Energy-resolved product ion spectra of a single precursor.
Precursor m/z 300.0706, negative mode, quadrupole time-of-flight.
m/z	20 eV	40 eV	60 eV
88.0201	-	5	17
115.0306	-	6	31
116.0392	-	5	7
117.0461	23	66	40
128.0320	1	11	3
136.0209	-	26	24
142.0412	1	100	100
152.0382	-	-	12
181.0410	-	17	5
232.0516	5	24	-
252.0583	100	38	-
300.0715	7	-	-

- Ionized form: [M-H]-
- Best-fit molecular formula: C14H9F2N5O
- Molecular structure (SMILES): O=C(Nc1ccc(F)cc1F)c1ccc(-n2cnnn2)cc1
- Which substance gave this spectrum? N-(2,4-difluorophenyl)-4-(1H-1,2,3,4-tetrazol-1-yl)benzamide
